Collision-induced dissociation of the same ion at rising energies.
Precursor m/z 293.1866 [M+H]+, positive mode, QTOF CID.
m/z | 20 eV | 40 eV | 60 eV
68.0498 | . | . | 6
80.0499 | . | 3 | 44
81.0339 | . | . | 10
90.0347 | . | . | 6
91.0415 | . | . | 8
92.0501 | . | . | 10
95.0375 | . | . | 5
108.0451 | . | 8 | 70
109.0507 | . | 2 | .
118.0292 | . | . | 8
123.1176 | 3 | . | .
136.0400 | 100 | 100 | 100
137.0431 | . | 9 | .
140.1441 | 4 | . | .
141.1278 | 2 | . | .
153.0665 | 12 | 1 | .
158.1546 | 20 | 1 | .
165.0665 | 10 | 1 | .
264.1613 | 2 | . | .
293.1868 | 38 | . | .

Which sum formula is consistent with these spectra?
C16H24N2O3
Structural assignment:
C(NC(=O)c1c[nH]c(=O)cc1C)C1CCOC1C(C)(C)C
